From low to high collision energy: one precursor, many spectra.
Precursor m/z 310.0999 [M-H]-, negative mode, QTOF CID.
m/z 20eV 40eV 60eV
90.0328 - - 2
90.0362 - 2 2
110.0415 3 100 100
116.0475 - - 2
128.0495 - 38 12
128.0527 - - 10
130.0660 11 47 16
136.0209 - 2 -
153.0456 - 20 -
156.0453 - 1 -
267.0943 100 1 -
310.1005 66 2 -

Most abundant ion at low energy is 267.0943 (C16H12FN2O-); at high energy it is 110.0415 (C6H5FN-).
1. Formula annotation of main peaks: 267.0943 C16H12FN2O-; 153.0456 C10H5N2-; 130.0660 C9H8N-; 128.0495 C9H6N-; 110.0415 C6H5FN-
2. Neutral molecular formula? C17H14FN3O2
3. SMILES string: NC(=O)c1cc(NC(=O)Cc2c[nH]c3ccccc23)ccc1F
